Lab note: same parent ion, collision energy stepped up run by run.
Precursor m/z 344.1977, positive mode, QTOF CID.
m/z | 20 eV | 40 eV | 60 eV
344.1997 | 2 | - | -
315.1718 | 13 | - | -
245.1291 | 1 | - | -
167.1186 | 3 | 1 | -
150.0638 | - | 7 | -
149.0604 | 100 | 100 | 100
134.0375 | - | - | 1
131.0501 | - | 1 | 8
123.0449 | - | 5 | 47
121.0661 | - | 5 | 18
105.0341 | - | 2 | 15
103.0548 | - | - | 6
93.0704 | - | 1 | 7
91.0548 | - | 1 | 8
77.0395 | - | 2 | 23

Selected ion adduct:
[M+H]+
Chemical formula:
C19H25N3O3
Connectivity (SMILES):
CCn1nccc1C1OCCC1CNCc1ccc2c(c1)OCCO2
